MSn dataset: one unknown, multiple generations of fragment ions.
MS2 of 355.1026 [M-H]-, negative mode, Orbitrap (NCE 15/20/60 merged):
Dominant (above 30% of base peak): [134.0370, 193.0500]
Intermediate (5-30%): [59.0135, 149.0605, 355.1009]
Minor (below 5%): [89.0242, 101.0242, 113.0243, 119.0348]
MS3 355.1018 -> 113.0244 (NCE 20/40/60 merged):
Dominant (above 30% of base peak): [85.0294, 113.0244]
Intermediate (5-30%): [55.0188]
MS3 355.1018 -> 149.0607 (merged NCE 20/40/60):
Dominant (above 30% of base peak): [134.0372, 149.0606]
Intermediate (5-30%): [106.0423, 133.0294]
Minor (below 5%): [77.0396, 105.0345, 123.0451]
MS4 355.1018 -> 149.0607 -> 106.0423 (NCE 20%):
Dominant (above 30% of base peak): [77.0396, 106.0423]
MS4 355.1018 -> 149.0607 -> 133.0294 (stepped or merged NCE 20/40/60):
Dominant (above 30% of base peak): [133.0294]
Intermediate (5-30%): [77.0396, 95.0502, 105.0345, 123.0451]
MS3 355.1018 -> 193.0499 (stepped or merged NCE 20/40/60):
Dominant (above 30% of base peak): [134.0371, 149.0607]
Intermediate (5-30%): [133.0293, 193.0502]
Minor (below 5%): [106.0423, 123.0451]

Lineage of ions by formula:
C16H19O9- -(C11H14O6)-> C5H5O3-
C16H19O9- -(C7H10O7)-> C9H9O2- -(C2H3O)-> C7H6O-
C16H19O9- -(C7H10O7)-> C9H9O2- -(CH4)-> C8H5O2-
C16H19O9- -(C6H10O5)-> C10H9O4-
{"formula": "C16H20O9", "name": "2-beta-D-Glucopyranosyloxy-4-methoxy-cis-cinnamic acid", "smiles": "COc1ccc(C=CC(=O)O)c(OC2OC(CO)C(O)C(O)C2O)c1", "main_family": "Asteraceae"}
